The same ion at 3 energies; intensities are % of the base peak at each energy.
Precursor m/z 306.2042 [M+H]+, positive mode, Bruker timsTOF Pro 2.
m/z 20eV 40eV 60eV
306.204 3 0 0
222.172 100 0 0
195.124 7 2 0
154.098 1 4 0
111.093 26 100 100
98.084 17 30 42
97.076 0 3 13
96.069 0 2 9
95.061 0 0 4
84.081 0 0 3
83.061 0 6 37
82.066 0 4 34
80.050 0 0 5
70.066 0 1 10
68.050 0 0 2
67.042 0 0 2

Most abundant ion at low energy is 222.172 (C11H20N5+); at high energy it is 111.093 (C6H11N2+).
Neutral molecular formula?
C14H23N7O
Proposed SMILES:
Cc1noc(C2CN(Cc3ncnn3C(C)C)CCN2C)n1
